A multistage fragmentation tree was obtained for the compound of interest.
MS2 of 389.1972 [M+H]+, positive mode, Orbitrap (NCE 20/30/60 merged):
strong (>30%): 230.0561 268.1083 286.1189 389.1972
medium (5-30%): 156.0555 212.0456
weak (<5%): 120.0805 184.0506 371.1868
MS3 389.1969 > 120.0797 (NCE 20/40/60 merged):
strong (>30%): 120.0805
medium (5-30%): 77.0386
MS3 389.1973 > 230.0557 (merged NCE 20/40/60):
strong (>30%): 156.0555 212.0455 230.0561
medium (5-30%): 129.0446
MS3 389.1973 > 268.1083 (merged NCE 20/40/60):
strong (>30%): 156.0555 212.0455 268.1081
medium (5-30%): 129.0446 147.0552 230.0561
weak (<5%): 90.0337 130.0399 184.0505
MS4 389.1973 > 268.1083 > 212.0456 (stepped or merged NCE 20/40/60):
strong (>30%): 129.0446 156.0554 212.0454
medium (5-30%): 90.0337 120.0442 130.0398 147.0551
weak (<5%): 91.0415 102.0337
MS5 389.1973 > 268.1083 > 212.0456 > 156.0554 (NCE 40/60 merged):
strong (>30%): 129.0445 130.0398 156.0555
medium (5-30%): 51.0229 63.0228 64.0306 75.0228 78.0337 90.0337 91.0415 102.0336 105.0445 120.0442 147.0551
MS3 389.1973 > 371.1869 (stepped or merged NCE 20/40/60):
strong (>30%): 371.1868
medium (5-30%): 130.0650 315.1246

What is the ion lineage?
C23H25N4O2+ -(C8H11N)-> C15H14N3O2+ -(C4H8)-> C11H6N3O2+ -(C2O2)-> C9H6N3+
C23H25N4O2+ -(H2O)-> C23H23N4O+
Composition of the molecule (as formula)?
C23H24N4O2
2D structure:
CCN(C(=O)c1cc2c(=O)n(CC(C)C)c3ccccc3n2n1)c1ccccc1
Compound:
N-ETHYL-5-(2-METHYLPROPYL)-4-OXO-N-PHENYL-4H,5H-PYRAZOLO[1,5-A]QUINOXALINE-2-CARBOXAMIDE
